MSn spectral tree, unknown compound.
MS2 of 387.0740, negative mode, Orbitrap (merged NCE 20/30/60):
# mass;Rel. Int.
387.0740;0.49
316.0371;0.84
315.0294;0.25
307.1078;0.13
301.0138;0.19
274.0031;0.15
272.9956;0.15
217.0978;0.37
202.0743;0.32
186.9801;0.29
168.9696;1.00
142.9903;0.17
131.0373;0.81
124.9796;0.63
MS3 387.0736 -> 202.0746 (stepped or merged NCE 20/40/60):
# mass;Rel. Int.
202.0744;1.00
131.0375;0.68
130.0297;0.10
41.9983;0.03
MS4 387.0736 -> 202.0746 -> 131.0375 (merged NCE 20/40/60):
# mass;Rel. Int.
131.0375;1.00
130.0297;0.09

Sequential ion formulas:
C19H16ClN2O5- -(C8H6ClO3)-> C11H10N2O2-
{"adduct": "[M-H]-", "formula": "C19H17ClN2O5", "smiles": "CCNC(=O)c1noc(-c2cc(Cl)c(O)cc2O)c1-c1ccc(OC)cc1"}
